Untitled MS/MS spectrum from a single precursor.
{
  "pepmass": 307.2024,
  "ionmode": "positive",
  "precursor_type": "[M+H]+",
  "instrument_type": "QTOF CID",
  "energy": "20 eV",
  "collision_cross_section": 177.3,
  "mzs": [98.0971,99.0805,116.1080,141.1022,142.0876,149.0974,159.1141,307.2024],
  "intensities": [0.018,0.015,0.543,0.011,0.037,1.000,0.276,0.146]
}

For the [M+H]+ case the neutral comes to 307.2024 - 1.0073 = 306.1951 Da.
14 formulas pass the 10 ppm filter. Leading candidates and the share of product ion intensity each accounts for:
C17H26N2O3 +2.6 ppm, 99%
C11H27N6O2P +5.9 ppm, 47%
C10H23FN8O2 +7.6 ppm, 47%
With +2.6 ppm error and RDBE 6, C17H26N2O3 fits the fragments better than the alternatives.
Can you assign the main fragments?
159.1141 C7H15N2O2+, loss of C10H12O
149.0974 C10H13O+, loss of C7H14N2O2
142.0876 C7H12NO2+, loss of C10H15NO
116.1080 C6H14NO+, loss of C11H13NO2
Which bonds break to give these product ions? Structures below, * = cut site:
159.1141 *NC(=O)N1CCCC1(C)CO
149.0974 *C(C)c1cc(C)ccc1OC
142.0876 *C(=O)N1CCCC1(C)CO
116.1080 *N1CCCC1(C)CO
Pretty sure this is COc1ccc(C)cc1C(C)NC(=O)N1CCCC1(C)CO - formula checks out as C17H26N2O3.
